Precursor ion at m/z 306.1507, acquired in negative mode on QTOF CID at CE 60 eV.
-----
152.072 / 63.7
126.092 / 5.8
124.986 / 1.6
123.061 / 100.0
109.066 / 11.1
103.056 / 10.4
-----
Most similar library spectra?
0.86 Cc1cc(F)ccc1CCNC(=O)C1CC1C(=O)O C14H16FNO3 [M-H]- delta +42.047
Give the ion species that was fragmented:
[M-H]-
What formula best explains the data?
C17H22FNO3
Degrees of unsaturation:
7
Assigned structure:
Cc1cc(F)ccc1CCNC(=O)C1CCCC(C(=O)O)C1
Which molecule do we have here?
3-{[2-(4-fluoro-2-methylphenyl)ethyl]carbamoyl}cyclohexane-1-carboxylic acid
